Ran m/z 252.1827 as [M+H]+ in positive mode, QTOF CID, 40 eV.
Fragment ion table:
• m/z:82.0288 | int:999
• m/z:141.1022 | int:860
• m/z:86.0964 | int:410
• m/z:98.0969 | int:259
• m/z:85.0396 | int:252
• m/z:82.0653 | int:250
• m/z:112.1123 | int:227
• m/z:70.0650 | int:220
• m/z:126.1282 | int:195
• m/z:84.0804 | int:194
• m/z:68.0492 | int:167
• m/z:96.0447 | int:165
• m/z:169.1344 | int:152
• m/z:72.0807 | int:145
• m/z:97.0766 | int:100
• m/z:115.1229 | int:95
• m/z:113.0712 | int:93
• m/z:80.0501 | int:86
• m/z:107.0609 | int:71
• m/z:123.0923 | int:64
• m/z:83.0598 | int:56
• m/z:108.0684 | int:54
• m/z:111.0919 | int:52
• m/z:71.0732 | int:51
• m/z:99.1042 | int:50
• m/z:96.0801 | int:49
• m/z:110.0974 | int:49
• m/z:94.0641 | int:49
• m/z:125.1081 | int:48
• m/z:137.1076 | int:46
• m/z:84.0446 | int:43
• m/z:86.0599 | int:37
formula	C12H21N5O
smiles	CCN(CC)C1CCN(C(=O)c2cnnn2C)C1
